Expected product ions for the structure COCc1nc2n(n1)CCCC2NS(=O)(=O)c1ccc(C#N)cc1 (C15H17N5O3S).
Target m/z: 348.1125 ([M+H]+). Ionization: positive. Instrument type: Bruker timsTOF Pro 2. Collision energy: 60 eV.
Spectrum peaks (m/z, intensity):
150.0909(100)  83.0482(57)  149.0832(33)  96.0565(17)  97.0639(14)  102.0347(12)  68.0499(11)  121.0517(11)  122.0718(8)  80.0501(6)  82.0400(6)  95.0607(5)
